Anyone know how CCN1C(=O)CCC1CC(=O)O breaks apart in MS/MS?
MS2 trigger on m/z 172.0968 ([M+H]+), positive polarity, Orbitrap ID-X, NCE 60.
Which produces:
{41.039 154 "C3H5+", 44.013 237 "CH2NO+", 53.039 61 "C4H5+", 55.054 28 "C4H7+", 56.050 338 "C3H6N+", 57.034 23 "C3H5O+", 72.045 24 "C3H6NO+", 80.050 24 "C5H6N+", 84.045 999 "C4H6NO+", 84.081 93 "C5H10N+", 98.097 21 "C6H12N+", 112.076 349 "C6H10NO+"}
